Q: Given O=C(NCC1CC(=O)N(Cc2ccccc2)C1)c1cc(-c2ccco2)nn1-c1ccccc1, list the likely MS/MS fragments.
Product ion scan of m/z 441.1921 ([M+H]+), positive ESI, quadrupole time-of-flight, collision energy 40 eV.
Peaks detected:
91.055|629
237.066|1000
250.098|25
276.113|21
327.113|142
423.181|100
Ion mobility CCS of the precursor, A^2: 199.7
